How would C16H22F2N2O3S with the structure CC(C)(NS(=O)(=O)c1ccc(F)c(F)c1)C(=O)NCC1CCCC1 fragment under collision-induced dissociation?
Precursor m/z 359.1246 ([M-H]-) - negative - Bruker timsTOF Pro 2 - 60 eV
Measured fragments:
[191.994] 100
[128.032] 99
[113.020] 56
[129.016] 22
[79.982] 14
[176.982] 10
[93.014] 8
[127.036] 8
